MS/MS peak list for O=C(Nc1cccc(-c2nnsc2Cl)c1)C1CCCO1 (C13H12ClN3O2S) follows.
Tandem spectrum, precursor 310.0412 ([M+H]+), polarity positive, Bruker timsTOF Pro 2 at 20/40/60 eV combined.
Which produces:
msms = [(71.050, 100, "C4H7O+"), (123.001, 25), (132.004, 36), (149.031, 46), (157.099, 35), (166.973, 32), (183.999, 69), (212.006, 33, "C8H7ClN3S+")]
